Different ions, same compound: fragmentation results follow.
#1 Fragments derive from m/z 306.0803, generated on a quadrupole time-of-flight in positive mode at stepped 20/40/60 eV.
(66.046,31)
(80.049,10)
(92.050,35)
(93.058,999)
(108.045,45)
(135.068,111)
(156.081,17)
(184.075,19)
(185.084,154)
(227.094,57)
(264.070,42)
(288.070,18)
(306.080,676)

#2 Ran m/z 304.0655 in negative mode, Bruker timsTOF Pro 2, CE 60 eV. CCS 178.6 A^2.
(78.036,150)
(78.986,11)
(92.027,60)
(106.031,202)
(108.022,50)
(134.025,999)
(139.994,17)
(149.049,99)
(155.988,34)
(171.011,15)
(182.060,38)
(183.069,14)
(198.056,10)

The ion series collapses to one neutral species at 305.0730 from 306.0803 as [M+H]+, 305.0728 from 304.0655 as [M-H]-.
{"formula": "C15H15NO4S", "fragments": "from the [M+H]+ precursor, 227.094 C14H13NO2+; 185.084 C12H11NO+; 135.068 C8H9NO+; 108.045 C6H6NO+; 93.058 C6H7N+", "name": "N-[4-(4-methanesulfonylphenoxy)phenyl]acetamide", "smiles": "CC(=O)Nc1ccc(Oc2ccc(S(C)(=O)=O)cc2)cc1"}
